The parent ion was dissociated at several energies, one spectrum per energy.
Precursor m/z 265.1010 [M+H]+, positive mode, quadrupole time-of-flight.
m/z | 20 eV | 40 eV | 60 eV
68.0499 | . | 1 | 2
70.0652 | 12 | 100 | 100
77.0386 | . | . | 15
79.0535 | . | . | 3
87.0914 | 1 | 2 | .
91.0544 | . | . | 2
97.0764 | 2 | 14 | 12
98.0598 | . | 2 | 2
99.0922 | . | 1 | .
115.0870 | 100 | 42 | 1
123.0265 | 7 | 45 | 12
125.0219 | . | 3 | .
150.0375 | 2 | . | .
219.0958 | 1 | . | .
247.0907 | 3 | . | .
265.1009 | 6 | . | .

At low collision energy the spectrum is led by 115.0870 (C5H11N2O+); at high energy, 70.0652 (C4H8N+) takes over.
Top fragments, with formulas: 123.0265 C7H7S+, 115.0870 C5H11N2O+, 97.0764 C5H9N2+, 77.0386 C6H5+, 70.0652 C4H8N+. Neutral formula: C13H16N2O2S. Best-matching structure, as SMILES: O=C(CSc1ccccc1)NC1CCCNC1=O.
